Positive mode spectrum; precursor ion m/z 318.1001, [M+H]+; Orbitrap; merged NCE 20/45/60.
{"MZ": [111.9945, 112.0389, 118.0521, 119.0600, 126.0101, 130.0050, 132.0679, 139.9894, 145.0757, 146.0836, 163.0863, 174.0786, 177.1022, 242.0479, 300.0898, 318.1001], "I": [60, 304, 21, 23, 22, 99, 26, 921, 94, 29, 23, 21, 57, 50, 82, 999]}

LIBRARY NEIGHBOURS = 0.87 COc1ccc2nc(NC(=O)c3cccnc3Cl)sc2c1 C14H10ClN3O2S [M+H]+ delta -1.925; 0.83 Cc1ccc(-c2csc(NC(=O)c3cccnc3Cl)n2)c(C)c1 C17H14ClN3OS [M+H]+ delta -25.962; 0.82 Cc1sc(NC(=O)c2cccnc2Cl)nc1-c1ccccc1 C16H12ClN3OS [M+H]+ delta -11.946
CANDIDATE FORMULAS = C16H16ClN3O2 (-0.9 ppm), C7H18ClFN7O2P (-1.2 ppm), C8H18Cl2FN7O (-1.8 ppm); 23 CHNOPSFCl formulas within 5 ppm
FORMULA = C16H16ClN3O2
FRAGMENTS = 300.0898 C16H15ClN3O+; 177.1022 C10H13N2O+; 145.0757 C9H9N2+; 139.9894 C6H3ClNO+; 111.9945 C5H3ClN+
SMILES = O=C(Nc1ccccc1N1CCOCC1)c1cccnc1Cl
